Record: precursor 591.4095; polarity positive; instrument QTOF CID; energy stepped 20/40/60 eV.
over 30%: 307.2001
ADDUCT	[2M+Na]+
FORMULA	C15H28N2O3
FRAGMENTS	307.2001 C15H28N2NaO3+
RDBE	3
